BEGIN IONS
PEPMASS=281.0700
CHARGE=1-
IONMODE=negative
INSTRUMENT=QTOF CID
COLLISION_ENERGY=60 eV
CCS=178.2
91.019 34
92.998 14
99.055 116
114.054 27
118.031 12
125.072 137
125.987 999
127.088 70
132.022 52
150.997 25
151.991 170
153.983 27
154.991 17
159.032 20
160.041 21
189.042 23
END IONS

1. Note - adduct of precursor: [M-H]-
2. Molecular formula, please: C13H15ClN2O3
3. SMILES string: CNC(=O)C1CCCN1C(=O)c1ccc(O)c(Cl)c1
4. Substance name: 1-(3-chloro-4-hydroxybenzoyl)-N-methylpyrrolidine-2-carboxamide
